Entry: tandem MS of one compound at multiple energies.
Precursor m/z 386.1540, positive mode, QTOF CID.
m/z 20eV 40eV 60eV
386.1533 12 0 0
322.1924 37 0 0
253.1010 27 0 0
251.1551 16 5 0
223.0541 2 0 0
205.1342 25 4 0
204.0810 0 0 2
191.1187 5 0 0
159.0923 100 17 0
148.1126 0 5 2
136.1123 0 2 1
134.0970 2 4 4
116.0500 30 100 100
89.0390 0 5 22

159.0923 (C10H11N2+) rules the low-energy spectrum, and 116.0500 (C8H6N+) rules the high-energy one.
adduct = [M+H]+
fragments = 205.1342 C12H17N2O+; 159.0923 C10H11N2+; 116.0500 C8H6N+; 89.0390 C7H5+
formula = C20H23N3O3S
smiles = Cc1cc(C)c(NC(=O)CN(C)S(=O)(=O)Cc2ccc(C#N)cc2)c(C)c1
